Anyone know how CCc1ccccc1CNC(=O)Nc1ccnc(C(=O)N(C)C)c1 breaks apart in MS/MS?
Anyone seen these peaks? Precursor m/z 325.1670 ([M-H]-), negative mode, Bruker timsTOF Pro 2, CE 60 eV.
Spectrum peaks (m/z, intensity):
93.047 [100] C5H5N2-
92.039 [81] C5H4N2-
149.060 [68]
164.083 [47] C8H10N3O-
134.072 [9] C7H8N3-
65.015 [8]
91.030 [8] C5H3N2-
120.031 [5] C6H4N2O-
136.088 [4] C7H10N3-
